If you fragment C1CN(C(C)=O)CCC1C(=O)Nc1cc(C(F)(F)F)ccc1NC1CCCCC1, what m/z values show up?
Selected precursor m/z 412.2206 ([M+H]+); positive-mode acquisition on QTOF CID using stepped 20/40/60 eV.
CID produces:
83.086 3 <C6H11+> / 84.081 41 <C5H10N+> / 94.065 4 <C6H8N+> / 112.076 100 <C6H10NO+> / 126.092 22 <C7H12NO+> / 154.087 9 <C8H12NO2+> / 157.058 11 <C7H7F2N2+> / 168.050 2 <C8H6F2N2+> / 270.122 3 <C13H15F3N3+> / 292.126 10 / 293.119 5 / 310.137 31 <C15H18F2N3O2+> / 312.135 5 <C15H17F3N3O+> / 330.143 14 <C15H19F3N3O2+> / 392.215 88 <C21H28F2N3O2+> / 412.221 59 <C21H29F3N3O2+>
